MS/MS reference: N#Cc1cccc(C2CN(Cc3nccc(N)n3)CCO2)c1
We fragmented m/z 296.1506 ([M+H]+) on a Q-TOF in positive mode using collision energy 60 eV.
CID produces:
large [30-100%]: [69.045, 81.045 [C4H5N2+], 96.056 [C4H6N3+], 109.064, 116.050 [C8H6N+], 142.054 [C9H6N2+], 155.061 [C10H7N2+]]
medium [5-30%]: [77.038 [C6H5+], 82.052, 103.054 [C8H7+], 108.056 [C5H6N3+], 115.054 [C9H7+], 122.072 [C6H8N3+], 127.054 [C10H7+], 128.050 [C9H6N+], 130.065 [C9H8N+], 135.068 [C6H7N4+], 140.050 [C10H6N+], 157.076 [C10H9N2+], 171.092 [C11H11N2+]]
Collision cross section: 172.5
